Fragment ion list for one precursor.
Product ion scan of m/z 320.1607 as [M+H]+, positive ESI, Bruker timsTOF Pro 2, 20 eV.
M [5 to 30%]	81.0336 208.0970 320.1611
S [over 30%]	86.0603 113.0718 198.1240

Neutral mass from [M+H]+: 320.1607 - 1.0073 = 319.1534 Da.
Taking C16H21N3O4 from the 31 candidates at 10 ppm (+0.7 ppm error, RDBE 8).
Fragments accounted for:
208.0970 C11H14NO3+, loss of C5H8N2O
198.1240 C9H16N3O2+, loss of C7H6O2
113.0718 C5H9N2O+, loss of C11H13NO3
86.0603 C4H8NO+, loss of C12H14N2O3
81.0336 C5H5O+, loss of C11H17N3O3
Assign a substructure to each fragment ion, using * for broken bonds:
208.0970 *C1COCCN1C(=O)CCc1ccco1
198.1240 *N1CCOCC1c1nnc(C(C)C)o1
113.0718 *c1nnc(C(C)C)o1
86.0603 *C1COCCN1*
Annotated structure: 3-(furan-2-yl)-1-{3-[5-(propan-2-yl)-1,3,4-oxadiazol-2-yl]morpholin-4-yl}propan-1-one (C16H21N3O4), CC(C)c1nnc(C2COCCN2C(=O)CCc2ccco2)o1
